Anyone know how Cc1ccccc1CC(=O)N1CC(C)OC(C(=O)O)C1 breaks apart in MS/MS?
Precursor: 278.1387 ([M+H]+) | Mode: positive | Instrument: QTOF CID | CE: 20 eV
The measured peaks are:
ion 146.0818: 100 [C6H12NO3+]; ion 105.0703: 51 [C8H9+]; ion 278.1392: 46 [C15H20NO4+]; ion 100.0762: 35 [C5H10NO+]; ion 232.1337: 15 [C14H18NO2+]
